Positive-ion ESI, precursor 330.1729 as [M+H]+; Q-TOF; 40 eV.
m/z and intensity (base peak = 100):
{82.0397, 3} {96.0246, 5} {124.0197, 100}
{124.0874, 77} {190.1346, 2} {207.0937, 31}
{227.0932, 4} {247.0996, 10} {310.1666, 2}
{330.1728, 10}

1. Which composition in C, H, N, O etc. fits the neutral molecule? C17H20FN5O
2. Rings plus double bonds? 10
3. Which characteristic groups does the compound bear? amide, pyridine, piperidine, aryl fluoride
4. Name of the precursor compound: 3-fluoro-4-(2-{5H,6H,7H,8H-[1,2,4]triazolo[4,3-a]pyridin-3-yl}piperidine-1-carbonyl)pyridine
5. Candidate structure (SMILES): C1(c2nnc3n2CCCC3)CCCCN1C(=O)c1ccncc1F
